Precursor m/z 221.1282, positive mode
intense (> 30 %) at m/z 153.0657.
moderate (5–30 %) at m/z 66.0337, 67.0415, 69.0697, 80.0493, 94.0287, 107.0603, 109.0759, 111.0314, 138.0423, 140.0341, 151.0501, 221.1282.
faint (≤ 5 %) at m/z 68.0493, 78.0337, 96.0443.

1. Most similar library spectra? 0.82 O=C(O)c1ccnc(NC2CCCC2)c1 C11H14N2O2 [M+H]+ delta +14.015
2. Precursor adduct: [M+H]+
3. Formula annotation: C12H16N2O2
4. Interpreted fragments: 153.0657 C7H9N2O2+, 151.0501 C7H7N2O2+, 138.0423 C6H6N2O2+, 109.0759 C6H9N2+, 107.0603 C6H7N2+, 94.0287 C5H4NO+, 80.0493 C5H6N+, 67.0415 C4H5N+
5. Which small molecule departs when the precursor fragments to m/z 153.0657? C5H8
6. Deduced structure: OC(=O)c1ccnc(N(C)C2CCCC2)c1
7. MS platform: Orbitrap ID-X, MSn scans merged into one pseudo-MS2
8. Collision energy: NCE 20/30/40/45/60 merged
